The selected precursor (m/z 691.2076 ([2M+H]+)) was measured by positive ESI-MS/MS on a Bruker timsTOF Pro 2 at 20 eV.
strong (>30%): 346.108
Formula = C16H16ClN5O2
